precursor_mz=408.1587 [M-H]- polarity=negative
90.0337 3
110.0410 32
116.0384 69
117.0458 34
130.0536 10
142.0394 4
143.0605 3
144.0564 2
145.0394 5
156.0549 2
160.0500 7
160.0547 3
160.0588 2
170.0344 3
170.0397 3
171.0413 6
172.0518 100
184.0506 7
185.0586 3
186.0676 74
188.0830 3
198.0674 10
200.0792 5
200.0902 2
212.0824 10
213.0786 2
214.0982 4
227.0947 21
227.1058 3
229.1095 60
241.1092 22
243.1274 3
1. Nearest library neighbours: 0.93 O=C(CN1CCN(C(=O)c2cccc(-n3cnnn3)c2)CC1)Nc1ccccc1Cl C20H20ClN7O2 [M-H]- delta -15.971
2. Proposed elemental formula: C20H20FN7O2
3. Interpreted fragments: 229.1095 C12H13N4O-, 214.0982 C12H12N3O-, 186.0676 C10H8N3O-, 145.0394 C8H5N2O-, 117.0458 C7H5N2-, 110.0410 C6H5FN-, 90.0337 C6H4N-
4. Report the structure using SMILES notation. O=C(CN1CCN(C(=O)c2cccc(-n3cnnn3)c2)CC1)Nc1cccc(F)c1
5. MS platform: Bruker timsTOF Pro 2
6. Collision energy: 60 eV
7. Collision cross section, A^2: 194.2
